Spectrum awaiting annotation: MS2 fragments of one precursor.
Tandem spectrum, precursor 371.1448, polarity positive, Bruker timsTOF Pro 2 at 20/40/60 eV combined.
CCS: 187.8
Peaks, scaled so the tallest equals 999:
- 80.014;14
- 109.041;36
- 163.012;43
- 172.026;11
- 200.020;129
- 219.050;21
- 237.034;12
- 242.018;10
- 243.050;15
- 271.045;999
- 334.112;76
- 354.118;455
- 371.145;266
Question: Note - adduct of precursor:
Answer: [M+H]+
Question: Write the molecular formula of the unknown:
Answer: C15H17F3N6O2
Question: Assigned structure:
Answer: c1(-n2ncc(C(=O)N3CCCC(N)C3)c2C(F)(F)F)ccc(OC)nn1
